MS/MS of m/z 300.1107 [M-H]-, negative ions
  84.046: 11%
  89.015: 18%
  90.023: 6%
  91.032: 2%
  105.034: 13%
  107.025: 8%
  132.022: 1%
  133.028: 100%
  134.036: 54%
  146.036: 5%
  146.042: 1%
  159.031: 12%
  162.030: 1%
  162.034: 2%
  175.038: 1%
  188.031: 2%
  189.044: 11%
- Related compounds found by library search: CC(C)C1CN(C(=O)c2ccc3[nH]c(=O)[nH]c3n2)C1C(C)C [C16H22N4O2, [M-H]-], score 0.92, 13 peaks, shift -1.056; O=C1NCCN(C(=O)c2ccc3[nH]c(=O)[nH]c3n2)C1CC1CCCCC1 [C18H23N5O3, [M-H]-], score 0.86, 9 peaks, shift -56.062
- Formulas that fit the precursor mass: C14H15N5O3 (+1.6 ppm), C10H20FNO8 (+2.3 ppm), C11H22ClF2N3S (-3.7 ppm), C9H16ClN9O (+4.5 ppm); 33 CHNOPSFCl formulas within 10 ppm
- Formula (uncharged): C14H15N5O3
- Can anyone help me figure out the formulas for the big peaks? 189.044 C8H5N4O2-; 159.031 C7H3N4O-; 134.036 C6H4N3O-; 105.034 C7H5O-; 84.046 C4H6NO-
- In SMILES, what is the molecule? O=C(c1ccc2[nH]c(=O)[nH]c2n1)N1CCN(C(=O)C2CC2)C1
- Instrument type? Bruker timsTOF Pro 2
- Energy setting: 60 eV
- CCS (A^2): 176.1
